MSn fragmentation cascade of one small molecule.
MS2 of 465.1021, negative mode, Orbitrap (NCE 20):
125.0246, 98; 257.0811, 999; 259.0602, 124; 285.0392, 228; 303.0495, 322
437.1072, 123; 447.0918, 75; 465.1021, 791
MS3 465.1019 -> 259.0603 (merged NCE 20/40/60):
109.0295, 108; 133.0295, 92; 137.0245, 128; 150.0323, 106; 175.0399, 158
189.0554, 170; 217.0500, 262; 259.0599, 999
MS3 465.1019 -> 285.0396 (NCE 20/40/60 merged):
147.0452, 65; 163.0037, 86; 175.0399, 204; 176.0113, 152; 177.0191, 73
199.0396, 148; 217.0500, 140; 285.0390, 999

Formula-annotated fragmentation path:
C21H21O12- -(C7H10O7)-> C14H11O5-
C21H21O12- -(C6H12O6)-> C15H9O6-
- How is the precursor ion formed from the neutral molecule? [M-H]-
- What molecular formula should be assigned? C21H22O12
- NP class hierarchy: Shikimates and Phenylpropanoids; Flavonoids; Dihydroflavonols
- Proposed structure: O=C1c2c(O)cc(O)cc2OC(c2ccc(O)c(OC3OC(CO)C(O)C(O)C3O)c2)C1O
- Which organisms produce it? Pinus sylvestris, Picea abies and 2 more
